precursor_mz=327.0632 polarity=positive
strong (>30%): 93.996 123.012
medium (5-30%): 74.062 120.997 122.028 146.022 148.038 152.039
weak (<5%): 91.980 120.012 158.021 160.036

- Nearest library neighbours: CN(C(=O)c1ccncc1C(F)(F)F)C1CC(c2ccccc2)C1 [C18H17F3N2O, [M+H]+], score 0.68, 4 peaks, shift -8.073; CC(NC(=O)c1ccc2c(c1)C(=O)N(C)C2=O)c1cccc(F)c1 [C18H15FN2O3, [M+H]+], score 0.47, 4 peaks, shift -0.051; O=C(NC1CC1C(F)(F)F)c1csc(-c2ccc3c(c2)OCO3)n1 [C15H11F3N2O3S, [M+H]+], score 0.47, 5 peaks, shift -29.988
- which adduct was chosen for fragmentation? [M+H]+
- Based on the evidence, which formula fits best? C11H13F3N2O4S
- Give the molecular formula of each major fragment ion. 158.021 C7H3F3N+; 152.039 C4H10NO3S+; 148.038 C6H5F3N+; 146.022 C6H3F3N+; 123.012 C3H7O3S+; 122.028 C3H8NO2S+; 120.997 C3H5O3S+; 93.996 CH4NO2S+
- Predicted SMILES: COCCS(=O)(=O)NCC(=O)Nc1ccc(F)c(F)c1F
- Instrument: Bruker timsTOF Pro 2
- CE: 40 eV
